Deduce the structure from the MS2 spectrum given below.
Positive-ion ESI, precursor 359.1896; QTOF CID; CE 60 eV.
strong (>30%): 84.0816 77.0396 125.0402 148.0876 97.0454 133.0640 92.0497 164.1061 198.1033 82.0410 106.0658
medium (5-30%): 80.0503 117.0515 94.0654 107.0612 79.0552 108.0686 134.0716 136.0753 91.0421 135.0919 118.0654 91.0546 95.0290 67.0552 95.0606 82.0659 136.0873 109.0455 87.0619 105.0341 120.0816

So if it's [M+H]+, the molecule itself is 359.1896 - 1.0073 = 358.1823 Da.
Elemental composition C16H24F2N4O3 (+1.9 ppm, RDBE 6), picked from 58 formulas within 10 ppm.
With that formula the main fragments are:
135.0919 C8H11N2+, loss of C8H14F2N2O3
134.0716 C7H8N3+, loss of C9H17F2NO3
125.0402 C7H6FO+, loss of C9H19FN4O2
117.0515 C6H7F2+, loss of C10H18N4O3
108.0686 C6H8N2+, loss of C10H17F2N2O3
95.0290 C6H4F+, loss of C10H21FN4O3
94.0654 C6H8N+, loss of C10H17F2N3O3
92.0497 C6H6N+, loss of C10H19F2N3O3
84.0816 C5H10N+, loss of C11H15F2N3O3; tetrahydropyridinium (piperidine type)
Portions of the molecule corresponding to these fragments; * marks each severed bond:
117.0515 *C(F)(F)C1(*)CCCC1
84.0816 *C1CCCCN1*
Structure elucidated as COCc1n[nH]c(C2CCCCN2C(=O)C(F)(F)C2(O)CCCC2)n1; its formula is C16H24F2N4O3.
